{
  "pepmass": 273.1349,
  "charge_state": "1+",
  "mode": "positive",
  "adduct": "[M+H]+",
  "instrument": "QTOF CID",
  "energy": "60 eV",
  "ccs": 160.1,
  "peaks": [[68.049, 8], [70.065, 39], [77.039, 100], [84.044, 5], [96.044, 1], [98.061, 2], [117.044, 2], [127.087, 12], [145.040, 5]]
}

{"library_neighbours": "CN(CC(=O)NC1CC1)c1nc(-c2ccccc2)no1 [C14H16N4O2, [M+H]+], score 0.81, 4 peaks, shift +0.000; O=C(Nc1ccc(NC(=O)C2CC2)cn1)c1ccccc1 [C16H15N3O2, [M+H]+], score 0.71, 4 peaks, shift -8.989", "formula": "C14H16N4O2", "fragments": "145.040 C8H5N2O+; 127.087 C6H11N2O+; 84.044 C4H6NO+; 77.039 C6H5+; 70.065 C4H8N+; 68.049 C4H6N+", "groups": "lactam; benzene ring", "smiles": "CN1CCC(N(C)c2nc(-c3ccccc3)no2)C1=O", "name": "1-methyl-3-[methyl(3-phenyl-1,2,4-oxadiazol-5-yl)amino]pyrrolidin-2-one"}
